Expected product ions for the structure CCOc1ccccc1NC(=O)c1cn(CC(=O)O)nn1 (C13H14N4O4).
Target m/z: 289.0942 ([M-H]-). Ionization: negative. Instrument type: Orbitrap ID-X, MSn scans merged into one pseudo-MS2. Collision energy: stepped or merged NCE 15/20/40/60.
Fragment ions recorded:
strong (>30%): 132.0454 160.0403 217.0977
medium (5-30%): 92.0268 107.0376 108.0454 118.0299 134.0247 159.0325 160.0766 161.0481 171.0562 173.0356 187.0511 188.0588 189.0666
